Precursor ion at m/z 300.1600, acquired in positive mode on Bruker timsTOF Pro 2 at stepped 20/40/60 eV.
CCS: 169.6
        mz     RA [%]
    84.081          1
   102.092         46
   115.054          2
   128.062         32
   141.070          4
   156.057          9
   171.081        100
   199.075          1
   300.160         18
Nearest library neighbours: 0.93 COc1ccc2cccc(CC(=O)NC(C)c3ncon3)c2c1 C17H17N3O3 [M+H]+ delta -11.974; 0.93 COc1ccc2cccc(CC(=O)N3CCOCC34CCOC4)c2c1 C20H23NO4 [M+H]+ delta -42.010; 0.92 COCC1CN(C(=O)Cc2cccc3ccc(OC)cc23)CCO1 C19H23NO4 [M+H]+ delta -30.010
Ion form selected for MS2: [M+H]+
Candidate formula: C18H21NO3
Precursor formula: C18H22NO3+
Product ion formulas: 171.081 C12H11O+; 128.062 C10H8+; 102.092 C5H12NO+
How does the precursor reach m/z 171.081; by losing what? C6H11NO2
Compound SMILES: COc1ccc2cccc(CC(=O)N3CCOCC3C)c2c1
